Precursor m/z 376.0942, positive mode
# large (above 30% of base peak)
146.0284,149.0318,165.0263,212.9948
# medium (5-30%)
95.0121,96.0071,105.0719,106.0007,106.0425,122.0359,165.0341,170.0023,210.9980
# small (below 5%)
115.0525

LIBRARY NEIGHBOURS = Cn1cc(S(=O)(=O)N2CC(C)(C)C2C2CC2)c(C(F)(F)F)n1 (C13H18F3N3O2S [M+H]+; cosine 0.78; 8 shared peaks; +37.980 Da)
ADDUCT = [M+H]+
FORMULA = C15H16F3N3O3S
FRAGMENTS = 212.9948 C5H4F3N2O2S+; 170.0023 C5H4N3O2S+; 149.0318 C5H4F3N2+
SMILES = c1ccc(C2COCCN2S(=O)(=O)c2cn(C)nc2C(F)(F)F)cc1
NAME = 4-{[1-methyl-3-(trifluoromethyl)-1H-pyrazol-4-yl]sulfonyl}-3-phenylmorpholine
INSTRUMENT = Bruker timsTOF Pro 2
COLLISION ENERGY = 60 eV
CCS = 164.4
